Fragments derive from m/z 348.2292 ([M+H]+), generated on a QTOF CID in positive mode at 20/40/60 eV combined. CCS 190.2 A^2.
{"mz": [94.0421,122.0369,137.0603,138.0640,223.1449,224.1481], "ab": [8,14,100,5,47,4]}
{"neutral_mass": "347.2209", "candidate_formulas": "C16H30FN3O4 (-0.3 ppm), C17H34NO4P (-1.8 ppm), C19H29N3O3 (+3.0 ppm), C13H30N7O2P (+5.9 ppm); 19 CHNOPSFCl formulas within 10 ppm", "formula": "C19H29N3O3", "smiles": "COc1ccc(CN2CCN(C(=O)NC3CCCCC3)CC2)cc1O"}
